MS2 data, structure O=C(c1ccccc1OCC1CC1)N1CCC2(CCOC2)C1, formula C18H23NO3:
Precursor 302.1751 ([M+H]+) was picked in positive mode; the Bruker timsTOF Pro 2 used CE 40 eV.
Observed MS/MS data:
# dominant
121.0288 [C7H5O2+] / 128.1076 [C7H14NO+] / 248.1289 [C14H18NO3+]
# intermediate
110.0969 [C7H12N+] / 133.0284 [C8H5O2+]
# minor
91.0543 [C7H7+] / 93.0335 [C6H5O+] / 98.0971 [C6H12N+]
